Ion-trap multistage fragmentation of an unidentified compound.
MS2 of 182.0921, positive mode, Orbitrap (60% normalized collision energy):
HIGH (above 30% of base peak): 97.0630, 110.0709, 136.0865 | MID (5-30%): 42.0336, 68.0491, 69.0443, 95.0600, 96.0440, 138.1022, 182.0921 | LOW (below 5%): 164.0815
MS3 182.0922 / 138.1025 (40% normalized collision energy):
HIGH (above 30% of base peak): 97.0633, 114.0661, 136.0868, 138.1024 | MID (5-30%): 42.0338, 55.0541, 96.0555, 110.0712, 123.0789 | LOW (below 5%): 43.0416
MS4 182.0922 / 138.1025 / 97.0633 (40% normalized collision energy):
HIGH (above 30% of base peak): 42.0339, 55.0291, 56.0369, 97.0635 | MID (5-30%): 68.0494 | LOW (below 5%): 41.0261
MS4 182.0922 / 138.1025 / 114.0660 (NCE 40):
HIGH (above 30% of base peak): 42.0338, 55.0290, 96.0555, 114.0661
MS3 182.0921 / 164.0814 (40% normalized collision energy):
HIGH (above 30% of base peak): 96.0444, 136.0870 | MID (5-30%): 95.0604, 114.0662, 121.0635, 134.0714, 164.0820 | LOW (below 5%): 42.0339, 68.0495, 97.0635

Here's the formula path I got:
C8H12N3O2+, minus CO2 gives C7H12N3+, minus C3H5 gives C4H7N3+
C8H12N3O2+, minus H2O gives C8H10N3O+
ADDUCT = [M+H]+
FORMULA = C8H11N3O2
SMILES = Cc1nc2n(n1)CC(C(=O)O)CC2
